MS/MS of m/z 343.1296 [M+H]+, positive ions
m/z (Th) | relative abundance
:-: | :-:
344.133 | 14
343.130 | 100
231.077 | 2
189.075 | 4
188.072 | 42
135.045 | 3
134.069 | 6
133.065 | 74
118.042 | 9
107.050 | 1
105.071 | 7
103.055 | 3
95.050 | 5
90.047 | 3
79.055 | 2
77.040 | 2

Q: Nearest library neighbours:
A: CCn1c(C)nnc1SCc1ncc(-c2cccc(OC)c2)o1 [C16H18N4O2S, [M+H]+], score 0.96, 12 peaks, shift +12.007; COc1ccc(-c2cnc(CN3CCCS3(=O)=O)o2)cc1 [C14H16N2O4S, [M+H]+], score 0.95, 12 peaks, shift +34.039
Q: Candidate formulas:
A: C15H19FN2O6 (-1.1 ppm), C11H15F5N6O (-1.2 ppm), C18H18N2O5 (+2.2 ppm), C17H23ClO5 (-3.2 ppm), C12H27N2O3PS2 (+6.6 ppm); 76 CHNOPSFCl formulas within 10 ppm
Q: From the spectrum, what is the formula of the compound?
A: C18H18N2O5
Q: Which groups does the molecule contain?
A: imide, methoxy, carbamate, benzene ring
Q: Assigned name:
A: 3-{[5-(3-methoxyphenyl)-1,3-oxazol-2-yl]methyl}-1-oxa-3-azaspiro[4.4]nonane-2,4-dione
Q: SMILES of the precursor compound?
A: COc1cccc(-c2cnc(CN3C(=O)OC4(CCCC4)C3=O)o2)c1
Q: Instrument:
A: Bruker timsTOF Pro 2
Q: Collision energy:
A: 20/40/60 eV combined
Q: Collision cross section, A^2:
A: 186.5
